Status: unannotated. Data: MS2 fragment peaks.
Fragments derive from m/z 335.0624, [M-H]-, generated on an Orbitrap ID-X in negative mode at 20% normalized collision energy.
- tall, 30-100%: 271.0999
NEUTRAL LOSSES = O2S (sulfur dioxide) to 271.0999
FORMULA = C14H13FN4O3S
SMILES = CN1c2ccc(NC(=O)c3cncc(F)c3)cc2N(C)S1(=O)=O
